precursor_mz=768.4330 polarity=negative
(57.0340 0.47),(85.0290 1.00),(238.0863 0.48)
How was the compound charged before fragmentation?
[M-H]-
What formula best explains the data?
C43H63NO11
Determine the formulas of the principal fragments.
85.0290 C4H5O2-; 57.0340 C3H5O-
Which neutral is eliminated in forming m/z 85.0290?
C39H57NO9
Give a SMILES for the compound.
COC1CC(OC2C(C)=CCC3CC(CC4(CCC(C)C(C5CCCCC5)O4)O3)OC(=O)C3C=C(C)C(=NO)C4OCC(=CC=CC2C)C34O)OC(C)C1O
Assigned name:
selamectin
Instrument:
Orbitrap ID-X
CE:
NCE 60
